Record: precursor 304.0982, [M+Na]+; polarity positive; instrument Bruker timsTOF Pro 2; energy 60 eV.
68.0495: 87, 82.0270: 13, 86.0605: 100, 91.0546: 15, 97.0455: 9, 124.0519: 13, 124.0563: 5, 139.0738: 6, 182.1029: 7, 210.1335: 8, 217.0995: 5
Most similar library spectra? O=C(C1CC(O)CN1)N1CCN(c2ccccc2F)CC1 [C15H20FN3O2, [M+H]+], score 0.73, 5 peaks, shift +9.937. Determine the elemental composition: C14H19NO3S. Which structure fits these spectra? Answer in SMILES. Cc1ccc(S(=O)(=O)CCNC(=O)C2CC2)cc1C.
